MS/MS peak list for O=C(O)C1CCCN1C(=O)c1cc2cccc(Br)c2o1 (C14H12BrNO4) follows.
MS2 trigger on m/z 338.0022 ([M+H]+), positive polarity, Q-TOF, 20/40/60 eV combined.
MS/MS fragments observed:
- Strong, above 30% of base peak: 166.9496 [C7H4Br+] / 222.9399 [C9H4BrO2+] / 291.9975 [C13H11BrNO2+]
- Medium, 5-30%: 338.0029 [C14H13BrNO4+]
- Weak, below 5%: 88.0310 [C7H4+]
CCS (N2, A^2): 164.8
